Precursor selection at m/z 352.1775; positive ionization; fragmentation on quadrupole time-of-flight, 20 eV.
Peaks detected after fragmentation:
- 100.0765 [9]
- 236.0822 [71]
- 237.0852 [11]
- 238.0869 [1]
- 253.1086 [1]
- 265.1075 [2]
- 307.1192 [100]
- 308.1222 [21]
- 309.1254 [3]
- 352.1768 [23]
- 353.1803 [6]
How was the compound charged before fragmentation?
[M+H]+
What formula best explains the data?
C19H21N5O2
Name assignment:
3-({1-benzyl-1H-pyrazolo[3,4-b]pyridin-5-yl}formamido)-N,N-dimethylpropanamide
Report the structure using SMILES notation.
O=C(NCCC(=O)N(C)C)c1cnc2c(cnn2Cc2ccccc2)c1
